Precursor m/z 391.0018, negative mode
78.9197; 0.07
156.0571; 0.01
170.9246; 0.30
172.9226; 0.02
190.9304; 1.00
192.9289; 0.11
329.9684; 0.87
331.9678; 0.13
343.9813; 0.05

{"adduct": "[M-H]-", "formula": "C16H11BrF2N4O", "fragments": "343.9813 C15H8BrFN3O-, 190.9304 C6H2BrF2-, 170.9246 C6HBrF-, 78.9197 Br-", "diagnostic_ions": "78.9197 = bromide", "rdbe": "12", "groups": "amide, benzene ring, aryl fluoride, aryl bromide", "smiles": "Cc1nc(NC(=O)c2c(F)cc(Br)cc2F)n(-c2ccccc2)n1", "instrument": "Bruker timsTOF Pro 2", "collision_energy": "40 eV", "ccs": "179.2"}
